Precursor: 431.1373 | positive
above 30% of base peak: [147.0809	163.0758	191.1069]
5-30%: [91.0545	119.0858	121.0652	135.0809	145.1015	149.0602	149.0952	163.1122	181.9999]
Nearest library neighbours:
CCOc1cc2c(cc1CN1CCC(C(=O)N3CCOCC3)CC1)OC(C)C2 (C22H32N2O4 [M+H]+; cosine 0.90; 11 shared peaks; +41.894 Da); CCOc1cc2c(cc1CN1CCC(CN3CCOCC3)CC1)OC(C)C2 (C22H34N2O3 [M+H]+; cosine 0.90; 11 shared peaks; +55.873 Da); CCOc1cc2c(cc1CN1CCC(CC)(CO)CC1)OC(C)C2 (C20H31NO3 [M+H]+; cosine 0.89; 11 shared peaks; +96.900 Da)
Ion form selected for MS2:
[M+H]+
Which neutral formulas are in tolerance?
C28H21ClF2 (+0.1 ppm), C22H23ClN2O5 (+1.1 ppm), C18H21F3N4O3S (+3.2 ppm); 242 CHNOPSFCl formulas within 10 ppm
Molecular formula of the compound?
C22H23ClN2O5
Annotate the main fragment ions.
191.1069 C12H15O2+, 163.0758 C10H11O2+, 147.0809 C10H11O+
What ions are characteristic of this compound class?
91.0545 = benzyl/tropylium
Give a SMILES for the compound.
CCOc1cc2c(cc1CNC(=O)CCn1c(=O)oc3cc(Cl)ccc31)OC(C)C2
Instrument:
Bruker timsTOF Pro 2
Energy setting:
40 eV
Collision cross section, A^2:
278.6
